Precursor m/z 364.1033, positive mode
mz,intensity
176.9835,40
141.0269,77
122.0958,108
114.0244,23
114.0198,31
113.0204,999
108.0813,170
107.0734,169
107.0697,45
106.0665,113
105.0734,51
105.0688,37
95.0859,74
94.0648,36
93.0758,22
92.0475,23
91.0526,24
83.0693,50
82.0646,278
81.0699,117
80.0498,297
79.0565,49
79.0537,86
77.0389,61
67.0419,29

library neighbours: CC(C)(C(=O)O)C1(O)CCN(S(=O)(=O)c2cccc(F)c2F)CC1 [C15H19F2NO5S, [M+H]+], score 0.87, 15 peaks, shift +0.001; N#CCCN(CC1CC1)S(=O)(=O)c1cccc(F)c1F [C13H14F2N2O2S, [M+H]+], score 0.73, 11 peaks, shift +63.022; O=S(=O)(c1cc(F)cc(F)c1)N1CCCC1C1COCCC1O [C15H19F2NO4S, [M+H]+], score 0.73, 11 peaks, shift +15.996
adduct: [M+H]+
neutral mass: 363.0952
formula: C15H19F2NO5S
fragments: 122.0958 C8H12N+, 113.0204 C6H3F2+, 82.0646 C5H8N+, 81.0699 C6H9+, 80.0498 C5H6N+
smiles: CC(C)(C(=O)O)C1(O)CCN(S(=O)(=O)c2cc(F)cc(F)c2)CC1
instrument: Bruker timsTOF Pro 2
collision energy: 60 eV
ccs: 176.7
